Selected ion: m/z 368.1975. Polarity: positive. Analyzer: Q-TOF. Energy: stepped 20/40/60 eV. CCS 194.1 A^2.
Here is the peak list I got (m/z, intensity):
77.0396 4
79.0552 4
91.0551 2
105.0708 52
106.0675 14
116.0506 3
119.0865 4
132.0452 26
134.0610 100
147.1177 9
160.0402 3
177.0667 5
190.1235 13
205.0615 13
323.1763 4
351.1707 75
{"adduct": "[M+H]+", "formula": "C21H25N3O3", "smiles": "Cc1cccc(C(C)(C)CNC(=O)C(=O)Nc2ccccc2CC(N)=O)c1"}
